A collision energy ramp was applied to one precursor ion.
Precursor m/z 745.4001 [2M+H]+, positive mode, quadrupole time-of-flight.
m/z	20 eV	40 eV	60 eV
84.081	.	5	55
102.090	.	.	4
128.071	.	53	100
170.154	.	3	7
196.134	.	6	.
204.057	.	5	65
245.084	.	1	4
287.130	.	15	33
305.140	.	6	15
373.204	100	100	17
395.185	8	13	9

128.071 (C6H10NO2+) becomes the base peak at high energy, while 373.204 (C20H26FN4O2+) holds that role at low energy.
Fragment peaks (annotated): 373.204 C20H26FN4O2+, 305.140 C15H18FN4O2+, 287.130 C15H16FN4O+, 204.057 C10H7FN3O+, 128.071 C6H10NO2+, 84.081 C5H10N+. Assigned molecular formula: C20H25FN4O2. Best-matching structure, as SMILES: O(C1CCCC1)C1CCN(C(=O)Nc2cnn(-c3ccccc3F)c2)CC1.
